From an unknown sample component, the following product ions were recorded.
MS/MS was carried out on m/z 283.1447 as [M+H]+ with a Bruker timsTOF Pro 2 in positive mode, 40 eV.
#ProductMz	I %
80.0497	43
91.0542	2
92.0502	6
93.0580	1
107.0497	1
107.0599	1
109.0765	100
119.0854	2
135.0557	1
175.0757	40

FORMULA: C17H18N2O2
GROUPS: amide, phenol, benzene ring, pyridine
SMILES: O=C(NCc1ccncc1)c1ccc2c(c1O)CCCC2
